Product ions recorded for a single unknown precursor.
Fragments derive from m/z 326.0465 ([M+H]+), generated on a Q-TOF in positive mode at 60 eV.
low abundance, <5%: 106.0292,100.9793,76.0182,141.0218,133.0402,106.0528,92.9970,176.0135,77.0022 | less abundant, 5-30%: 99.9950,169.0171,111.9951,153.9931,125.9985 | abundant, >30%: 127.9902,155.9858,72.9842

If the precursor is [M+H]+, then M = 326.0465 - 1.0073 = 325.0392 Da.
Formula: C14H13Cl2N3O2, +2.3 ppm, RDBE 9 (one of 91 candidates at 10 ppm).
Fragment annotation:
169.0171 C7H6ClN2O+, loss of C7H8ClNO
155.9858 C6H3ClNO2+, loss of C8H11ClN2
127.9902 C5H3ClNO+, loss of C9H11ClN2O
125.9985 C5H3ClN2+, loss of C9H11ClNO2
111.9951 C5H3ClN+, loss of C9H11ClN2O2
106.0292 C6H4NO+, loss of C8H10Cl2N2O
99.9950 C4H3ClN+, loss of C10H11ClN2O2
76.0182 C5H2N+, loss of C9H12Cl2N2O2
Answer: C14H13Cl2N3O2, CCOc1ncc(C(=O)N(C)c2ccc(Cl)cn2)cc1Cl
